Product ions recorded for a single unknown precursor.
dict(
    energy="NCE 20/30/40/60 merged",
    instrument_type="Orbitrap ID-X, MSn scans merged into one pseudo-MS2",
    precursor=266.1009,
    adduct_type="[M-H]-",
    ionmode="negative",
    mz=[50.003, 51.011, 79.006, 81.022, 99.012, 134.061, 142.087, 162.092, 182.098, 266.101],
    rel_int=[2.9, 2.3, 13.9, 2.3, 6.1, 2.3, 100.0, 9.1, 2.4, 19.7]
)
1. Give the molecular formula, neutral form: C11H16F3NO3
2. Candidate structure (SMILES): CC1(C(=O)O)CCCN(C(=O)CCC(F)(F)F)C1
